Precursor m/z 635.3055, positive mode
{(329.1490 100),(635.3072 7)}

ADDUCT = [2M+Na]+
NEUTRAL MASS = 306.1580
FORMULA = C16H22N2O4
INSTRUMENT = Bruker timsTOF Pro 2
COLLISION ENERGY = 20 eV
CCS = 245.9
